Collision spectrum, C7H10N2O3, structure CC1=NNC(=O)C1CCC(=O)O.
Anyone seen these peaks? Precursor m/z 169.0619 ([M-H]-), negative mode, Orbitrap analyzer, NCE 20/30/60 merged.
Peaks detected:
strong [> 30 %]: 59.0133 [C2H3O2-], 97.0402 [C4H5N2O-], 169.0612 [C7H9N2O3-]. medium [5–30 %]: 41.0028 [C2HO-], 41.9981 [CNO-], 71.0133 [C3H3O2-], 109.0402 [C5H5N2O-], 125.0715 [C6H9N2O-], 151.0506 [C7H7N2O2-].
